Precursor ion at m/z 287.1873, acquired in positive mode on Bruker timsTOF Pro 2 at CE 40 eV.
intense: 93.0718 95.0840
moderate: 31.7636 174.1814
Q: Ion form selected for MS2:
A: [M+H-H2O]+
Q: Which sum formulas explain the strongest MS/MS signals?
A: 95.0840 C7H11+, 93.0718 C7H9+
Q: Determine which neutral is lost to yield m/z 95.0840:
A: C9H12N4O
Q: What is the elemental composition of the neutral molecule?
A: C16H24N4O2
Q: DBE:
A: 7
Q: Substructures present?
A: amide, alcohol
Q: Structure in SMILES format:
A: CC(C(=O)NCC1CC(c2nnc[nH]2)CC1O)=C1CCCC1
